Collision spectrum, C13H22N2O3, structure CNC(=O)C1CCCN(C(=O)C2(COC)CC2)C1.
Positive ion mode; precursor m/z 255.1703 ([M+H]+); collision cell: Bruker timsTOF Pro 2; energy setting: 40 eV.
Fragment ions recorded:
81.0340 (99, C5H5O+), 82.0292 (30, C4H4NO+), 82.0656 (47, C5H8N+), 83.0496 (48, C5H7O+), 84.0813 (64, C5H10N+), 85.0648 (19, C5H9O+), 94.0655 (19, C6H8N+), 96.0813 (24, C6H10N+), 110.0604 (53, C6H8NO+), 112.0761 (24, C6H10NO+), 113.0602 (25, C6H9O2+), 124.0761 (100, C7H10NO+), 125.1076 (20, C7H13N2+), 136.1130 (23, C9H14N+), 138.0917 (98, C8H12NO+), 138.1281 (20, C9H16N+), 164.1074 (82, C10H14NO+), 166.1230 (45, C10H16NO+), 192.1023 (25, C11H14NO2+), 223.1444 (31, C12H19N2O2+)
